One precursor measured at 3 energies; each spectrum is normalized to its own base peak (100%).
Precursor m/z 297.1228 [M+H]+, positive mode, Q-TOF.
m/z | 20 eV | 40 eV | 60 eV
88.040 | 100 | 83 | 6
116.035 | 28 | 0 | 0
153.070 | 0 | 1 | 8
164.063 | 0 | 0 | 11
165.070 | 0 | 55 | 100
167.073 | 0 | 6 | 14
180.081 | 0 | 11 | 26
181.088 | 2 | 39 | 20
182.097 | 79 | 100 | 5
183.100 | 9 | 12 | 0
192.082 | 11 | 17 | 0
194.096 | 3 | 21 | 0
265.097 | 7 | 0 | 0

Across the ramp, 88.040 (C3H6NO2+) is the base peak at the low end and 165.070 (C13H9+) at the high end.
formula	C17H16N2O3
smiles	COC(=O)NCC(=O)Nc1ccc2c(c1)Cc1ccccc1-2
